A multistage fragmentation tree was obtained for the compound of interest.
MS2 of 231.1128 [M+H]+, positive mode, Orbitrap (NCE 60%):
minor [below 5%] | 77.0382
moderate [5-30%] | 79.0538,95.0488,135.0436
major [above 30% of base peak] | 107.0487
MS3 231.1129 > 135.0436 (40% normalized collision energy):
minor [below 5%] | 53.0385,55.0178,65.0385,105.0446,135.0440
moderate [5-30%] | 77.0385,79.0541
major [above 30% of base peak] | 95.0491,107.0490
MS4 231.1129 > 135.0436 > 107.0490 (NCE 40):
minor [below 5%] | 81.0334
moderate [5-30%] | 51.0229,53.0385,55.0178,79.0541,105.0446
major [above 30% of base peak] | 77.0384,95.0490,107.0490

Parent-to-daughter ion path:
C13H15N2O2+ -(C5H8N2)-> C8H7O2+ -(CO)-> C7H7O+
formula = C13H14N2O2
smiles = Cc1cc(C)n(Cc2ccc(C(=O)O)cc2)n1
